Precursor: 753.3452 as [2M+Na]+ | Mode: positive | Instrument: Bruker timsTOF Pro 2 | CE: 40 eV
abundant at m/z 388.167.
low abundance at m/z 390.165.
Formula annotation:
C18H27N3O3S
